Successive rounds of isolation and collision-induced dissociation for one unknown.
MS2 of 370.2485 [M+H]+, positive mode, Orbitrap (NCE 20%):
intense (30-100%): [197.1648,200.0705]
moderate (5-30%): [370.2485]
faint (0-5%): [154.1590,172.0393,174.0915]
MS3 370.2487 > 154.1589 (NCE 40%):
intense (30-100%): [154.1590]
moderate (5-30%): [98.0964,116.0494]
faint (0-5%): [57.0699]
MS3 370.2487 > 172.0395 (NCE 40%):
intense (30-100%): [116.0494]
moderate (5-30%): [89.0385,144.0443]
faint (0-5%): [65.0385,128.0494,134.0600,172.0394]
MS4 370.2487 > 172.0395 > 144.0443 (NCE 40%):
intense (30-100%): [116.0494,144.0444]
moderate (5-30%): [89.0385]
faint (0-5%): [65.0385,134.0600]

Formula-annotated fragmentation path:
C22H32N3O2+ -(C12H12N2O2)-> C10H20N+
C22H32N3O2+ -(C12H26N2)-> C10H6NO2+ -(CO)-> C9H6NO+
1. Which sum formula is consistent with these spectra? C22H31N3O2
2. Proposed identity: Piboserod
3. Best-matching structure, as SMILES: CCCCN1CCC(CNC(=O)c2c3n(c4ccccc24)CCCO3)CC1
